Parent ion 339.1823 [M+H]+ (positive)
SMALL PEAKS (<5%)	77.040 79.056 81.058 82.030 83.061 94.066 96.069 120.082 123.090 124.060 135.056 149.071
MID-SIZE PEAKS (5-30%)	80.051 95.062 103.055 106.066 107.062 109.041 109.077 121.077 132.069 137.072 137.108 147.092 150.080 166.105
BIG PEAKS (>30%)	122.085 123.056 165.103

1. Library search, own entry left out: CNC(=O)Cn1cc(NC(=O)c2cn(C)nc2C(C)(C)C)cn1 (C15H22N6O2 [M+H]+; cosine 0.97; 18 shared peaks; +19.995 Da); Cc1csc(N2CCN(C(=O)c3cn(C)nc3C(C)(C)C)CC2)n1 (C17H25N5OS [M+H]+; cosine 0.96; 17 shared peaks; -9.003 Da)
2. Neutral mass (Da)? 338.1743
3. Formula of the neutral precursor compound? C19H22N4O2
4. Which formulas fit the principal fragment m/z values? 165.103 C9H13N2O+, 123.056 C6H7N2O+, 122.085 C7H10N2+
5. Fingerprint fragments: 77.040 = phenyl
6. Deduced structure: Cn1cc(C(=O)NCc2ncc(-c3ccccc3)o2)c(C(C)(C)C)n1
7. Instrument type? Bruker timsTOF Pro 2
8. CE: 60 eV
9. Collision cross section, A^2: 192.6
